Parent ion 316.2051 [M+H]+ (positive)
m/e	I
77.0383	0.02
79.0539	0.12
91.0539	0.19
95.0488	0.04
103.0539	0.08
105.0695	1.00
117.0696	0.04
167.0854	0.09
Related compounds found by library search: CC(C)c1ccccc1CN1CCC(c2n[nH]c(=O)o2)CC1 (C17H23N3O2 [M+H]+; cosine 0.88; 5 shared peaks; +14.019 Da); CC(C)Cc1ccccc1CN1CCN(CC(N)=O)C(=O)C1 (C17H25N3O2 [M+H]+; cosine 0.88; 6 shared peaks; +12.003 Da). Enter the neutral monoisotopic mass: 315.1987. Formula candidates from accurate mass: C15H29N3O2S (-0.7 ppm), C15H26F5N (-2.3 ppm), C23H25N (-2.8 ppm), C17H30ClNO2 (+4.2 ppm), C16H30NO3P (+4.7 ppm); 8 CHNOPSFCl formulas within 5 ppm. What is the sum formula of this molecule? C23H25N. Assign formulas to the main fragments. 105.0695 C8H9+, 91.0539 C7H7+, 79.0539 C6H7+. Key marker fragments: 91.0539 = benzyl/tropylium; 77.0383 = phenyl. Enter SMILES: CC(NCCC(c1ccccc1)c1ccccc1)c1ccccc1. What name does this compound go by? fendiline. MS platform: Orbitrap ID-X. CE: NCE 60.
